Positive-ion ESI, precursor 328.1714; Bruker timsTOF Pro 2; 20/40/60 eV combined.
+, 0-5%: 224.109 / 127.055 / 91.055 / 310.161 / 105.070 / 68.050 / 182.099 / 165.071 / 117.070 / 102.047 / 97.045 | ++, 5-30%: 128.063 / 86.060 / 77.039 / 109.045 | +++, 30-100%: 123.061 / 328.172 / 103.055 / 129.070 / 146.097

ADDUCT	[M+H]+
FORMULA	C20H22FNO2
SMILES	CC(CC(=O)N1CC(O)CC1c1ccccc1)c1ccc(F)cc1
